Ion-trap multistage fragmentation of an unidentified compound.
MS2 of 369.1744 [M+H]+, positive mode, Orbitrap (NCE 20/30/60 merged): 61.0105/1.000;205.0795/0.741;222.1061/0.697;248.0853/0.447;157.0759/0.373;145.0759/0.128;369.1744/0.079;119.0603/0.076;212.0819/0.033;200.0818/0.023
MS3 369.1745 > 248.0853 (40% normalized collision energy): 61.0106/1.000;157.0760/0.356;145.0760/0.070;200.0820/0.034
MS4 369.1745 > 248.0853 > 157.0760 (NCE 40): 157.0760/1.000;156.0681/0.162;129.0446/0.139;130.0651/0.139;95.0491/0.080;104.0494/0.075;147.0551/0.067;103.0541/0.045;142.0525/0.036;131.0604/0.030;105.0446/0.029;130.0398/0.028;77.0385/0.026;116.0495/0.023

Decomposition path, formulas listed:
C20H25N4OS+ -(C8H11N)-> C12H14N3OS+ -(C2H5NOS)-> C10H9N2+
formula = C20H24N4OS
smiles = CSCCC(NC(=O)NCCc1ccccc1)c1nc2ccccc2[nH]1
